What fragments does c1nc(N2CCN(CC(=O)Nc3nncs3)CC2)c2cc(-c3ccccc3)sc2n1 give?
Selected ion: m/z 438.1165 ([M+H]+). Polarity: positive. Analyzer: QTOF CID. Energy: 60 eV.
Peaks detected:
80.0500: 5 = C5H6N+
82.0654: 10 = C5H8N+
140.0503: 3
186.0384: 8
211.0327: 34 = C12H7N2S+
213.0310: 3
226.0561: 2
227.0630: 7
228.0599: 13 = C12H10N3S+
239.0631: 4 = C14H11N2S+
240.0592: 6 = C13H10N3S+
252.0591: 11 = C14H10N3S+
254.0749: 100 = C14H12N3S+
256.0729: 8
266.0746: 3 = C15H12N3S+
278.0740: 2 = C16H12N3S+
280.0906: 58 = C16H14N3S+
282.0898: 5
Ion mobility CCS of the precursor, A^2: 203.8
